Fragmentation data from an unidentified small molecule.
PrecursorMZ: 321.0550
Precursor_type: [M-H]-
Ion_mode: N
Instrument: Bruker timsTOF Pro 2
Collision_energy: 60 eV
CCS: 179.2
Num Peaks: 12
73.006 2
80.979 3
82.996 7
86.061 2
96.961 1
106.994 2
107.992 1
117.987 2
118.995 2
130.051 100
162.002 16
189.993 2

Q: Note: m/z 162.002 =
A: C8H4NOS-
Q: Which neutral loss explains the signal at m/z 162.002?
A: C6H9NO4
Q: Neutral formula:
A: C14H14N2O5S
Q: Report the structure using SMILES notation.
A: O=C(O)C1COCCN1C(=O)Cc1coc(-c2cccs2)n1
